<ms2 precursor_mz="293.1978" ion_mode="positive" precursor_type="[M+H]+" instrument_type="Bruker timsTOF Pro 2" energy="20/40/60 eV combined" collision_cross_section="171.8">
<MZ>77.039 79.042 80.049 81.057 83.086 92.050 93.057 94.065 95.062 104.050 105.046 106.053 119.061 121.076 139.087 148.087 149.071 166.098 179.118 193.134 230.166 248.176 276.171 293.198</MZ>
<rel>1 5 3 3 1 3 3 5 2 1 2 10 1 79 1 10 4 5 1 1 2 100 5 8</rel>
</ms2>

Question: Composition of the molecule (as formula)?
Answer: C15H24N4O2
Question: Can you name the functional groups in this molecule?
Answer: amide, aniline nitrogen, pyridine
Question: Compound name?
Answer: 2-{[4-(dimethylamino)pyridin-2-yl]formamido}-2-ethyl-3-methylbutanamide
Question: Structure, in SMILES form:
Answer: O=C(N)C(CC)(NC(=O)c1cc(N(C)C)ccn1)C(C)C
